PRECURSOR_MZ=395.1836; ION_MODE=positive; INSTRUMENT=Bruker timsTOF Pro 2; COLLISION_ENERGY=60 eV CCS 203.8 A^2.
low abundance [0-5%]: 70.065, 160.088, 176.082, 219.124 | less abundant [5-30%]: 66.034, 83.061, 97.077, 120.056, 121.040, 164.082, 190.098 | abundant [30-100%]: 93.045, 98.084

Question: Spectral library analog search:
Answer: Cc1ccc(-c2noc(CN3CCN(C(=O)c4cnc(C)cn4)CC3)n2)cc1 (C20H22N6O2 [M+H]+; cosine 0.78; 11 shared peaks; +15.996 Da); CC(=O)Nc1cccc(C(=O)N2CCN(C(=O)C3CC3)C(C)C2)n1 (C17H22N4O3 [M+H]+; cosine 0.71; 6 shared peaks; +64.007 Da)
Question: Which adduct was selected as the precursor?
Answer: [M+H]+
Question: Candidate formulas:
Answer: C17H28F6OS (-0.5 ppm), C20H22N6O3 (+2.5 ppm), C18H24F2N6S (+3.0 ppm), C14H29F3N2O5S (+3.5 ppm); 105 CHNOPSFCl formulas within 10 ppm
Question: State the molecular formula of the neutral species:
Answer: C20H22N6O3
Question: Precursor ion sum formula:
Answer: C20H23N6O3+
Question: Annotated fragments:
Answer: 164.082 C8H10N3O+; 120.056 C6H6N3+; 98.084 C5H10N2+; 97.077 C5H9N2+; 93.045 C5H5N2+
Question: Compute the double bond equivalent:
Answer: 13
Question: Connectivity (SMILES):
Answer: COc1ccc(-c2noc(CN3CCN(C(=O)c4cnc(C)cn4)CC3)n2)cc1
